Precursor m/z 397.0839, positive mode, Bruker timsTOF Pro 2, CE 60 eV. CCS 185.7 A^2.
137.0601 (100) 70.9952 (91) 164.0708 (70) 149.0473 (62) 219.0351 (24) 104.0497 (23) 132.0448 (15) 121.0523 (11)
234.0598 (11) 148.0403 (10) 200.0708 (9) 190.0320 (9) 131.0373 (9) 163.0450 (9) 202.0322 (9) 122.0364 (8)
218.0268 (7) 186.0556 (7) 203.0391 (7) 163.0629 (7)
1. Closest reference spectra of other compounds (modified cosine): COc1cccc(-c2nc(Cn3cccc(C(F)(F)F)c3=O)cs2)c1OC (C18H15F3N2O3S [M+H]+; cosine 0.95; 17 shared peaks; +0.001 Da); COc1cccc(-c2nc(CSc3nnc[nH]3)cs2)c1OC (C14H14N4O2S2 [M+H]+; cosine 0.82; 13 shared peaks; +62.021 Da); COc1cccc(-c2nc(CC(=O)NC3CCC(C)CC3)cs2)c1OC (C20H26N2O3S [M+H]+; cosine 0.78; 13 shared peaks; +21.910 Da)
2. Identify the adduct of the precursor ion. [M+H]+
3. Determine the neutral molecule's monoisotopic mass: 396.0755
4. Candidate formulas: C18H15F3N2O3S (+2.7 ppm), C21H18ClN2O2P (-7.1 ppm), C23H15F3OS (-7.4 ppm), C12H20ClF3N2O5S (+8.3 ppm); 223 CHNOPSFCl formulas within 10 ppm
5. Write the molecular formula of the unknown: C18H15F3N2O3S
6. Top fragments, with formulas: 190.0320 C10H8NOS+; 163.0450 C9H9NS+; 137.0601 C8H9O2+
7. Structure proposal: COc1cccc(-c2nc(Cn3cc(C(F)(F)F)ccc3=O)cs2)c1OC
